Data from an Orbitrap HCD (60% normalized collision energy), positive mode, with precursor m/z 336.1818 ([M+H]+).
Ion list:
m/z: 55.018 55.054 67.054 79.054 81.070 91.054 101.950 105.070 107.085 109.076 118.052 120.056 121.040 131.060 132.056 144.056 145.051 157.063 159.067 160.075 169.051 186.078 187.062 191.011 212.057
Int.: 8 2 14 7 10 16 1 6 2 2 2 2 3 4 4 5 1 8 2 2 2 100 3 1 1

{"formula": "C19H21N5O", "smiles": "c1cnc(-n2cccn2)c(-c2noc(C3CC3C3CCCCC3)n2)c1"}
